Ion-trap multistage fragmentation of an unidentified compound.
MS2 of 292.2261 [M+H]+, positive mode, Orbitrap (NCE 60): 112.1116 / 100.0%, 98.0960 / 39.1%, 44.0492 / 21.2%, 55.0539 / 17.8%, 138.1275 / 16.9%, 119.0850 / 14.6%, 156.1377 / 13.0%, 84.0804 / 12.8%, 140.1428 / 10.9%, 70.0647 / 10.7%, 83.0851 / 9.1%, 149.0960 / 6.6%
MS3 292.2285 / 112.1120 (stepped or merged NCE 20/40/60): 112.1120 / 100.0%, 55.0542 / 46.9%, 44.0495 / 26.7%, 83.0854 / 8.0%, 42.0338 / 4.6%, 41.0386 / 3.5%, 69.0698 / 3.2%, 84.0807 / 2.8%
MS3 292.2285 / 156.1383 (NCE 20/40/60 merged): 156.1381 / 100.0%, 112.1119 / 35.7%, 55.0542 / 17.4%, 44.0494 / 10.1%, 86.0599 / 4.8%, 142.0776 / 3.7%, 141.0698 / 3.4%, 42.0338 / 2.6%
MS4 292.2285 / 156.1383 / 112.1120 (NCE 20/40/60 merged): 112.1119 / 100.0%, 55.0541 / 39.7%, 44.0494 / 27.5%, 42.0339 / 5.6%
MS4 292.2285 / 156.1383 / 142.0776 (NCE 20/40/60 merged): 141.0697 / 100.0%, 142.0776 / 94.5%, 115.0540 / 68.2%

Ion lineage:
C18H30NO2+, minus C11H16O2 gives C7H14N+
C18H30NO2+, minus C9H12O gives C9H18NO+, minus C2H4O gives C7H14N+
1. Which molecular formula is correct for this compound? C18H29NO2
2. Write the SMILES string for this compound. Cc1cc(C)c(C)c(OCC(O)CN2CCCCC2C)c1
